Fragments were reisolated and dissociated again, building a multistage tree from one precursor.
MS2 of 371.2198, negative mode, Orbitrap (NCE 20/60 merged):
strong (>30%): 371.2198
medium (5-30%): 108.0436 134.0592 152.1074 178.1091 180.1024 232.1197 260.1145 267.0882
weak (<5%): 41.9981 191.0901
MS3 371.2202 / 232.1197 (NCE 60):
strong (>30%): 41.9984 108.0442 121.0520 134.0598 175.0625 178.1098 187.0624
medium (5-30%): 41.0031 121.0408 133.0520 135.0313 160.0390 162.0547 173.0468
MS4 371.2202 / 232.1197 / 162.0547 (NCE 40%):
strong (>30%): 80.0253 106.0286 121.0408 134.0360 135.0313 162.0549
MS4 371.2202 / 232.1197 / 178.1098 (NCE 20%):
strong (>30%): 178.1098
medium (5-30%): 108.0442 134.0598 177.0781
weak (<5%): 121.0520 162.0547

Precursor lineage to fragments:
C19H27N6O2-, minus C8H13NO gives C11H14N5O-, minus C4H8N gives C7H6N4O-
C19H27N6O2-, minus C8H13NO gives C11H14N5O-, minus C3H2O gives C8H12N5-
Q: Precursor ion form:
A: [M-H]-
Q: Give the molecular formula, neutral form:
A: C19H28N6O2
Q: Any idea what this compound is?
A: 1-cyclohexyl-5-oxo-N-[2-(piperazin-1-yl)pyrimidin-5-yl]pyrrolidine-3-carboxamide
Q: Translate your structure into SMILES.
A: c1nc(N2CCNCC2)ncc1NC(=O)C1CC(=O)N(C2CCCCC2)C1
